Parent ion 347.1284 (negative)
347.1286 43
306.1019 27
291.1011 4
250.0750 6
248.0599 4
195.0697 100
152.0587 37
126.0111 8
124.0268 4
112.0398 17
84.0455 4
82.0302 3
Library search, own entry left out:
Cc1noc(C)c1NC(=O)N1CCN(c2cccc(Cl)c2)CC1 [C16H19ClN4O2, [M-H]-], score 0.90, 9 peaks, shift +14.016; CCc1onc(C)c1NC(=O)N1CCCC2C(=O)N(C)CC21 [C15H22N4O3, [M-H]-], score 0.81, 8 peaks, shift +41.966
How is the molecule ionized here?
[M-H]-
So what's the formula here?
C17H21ClN4O2
Substructures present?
aniline nitrogen; urea; benzene ring; piperazine; aryl chloride
In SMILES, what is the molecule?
CCc1onc(C)c1NC(=O)N1CCN(c2ccccc2Cl)CC1
Instrument:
Bruker timsTOF Pro 2
Collision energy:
20/40/60 eV combined
CCS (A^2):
187.9
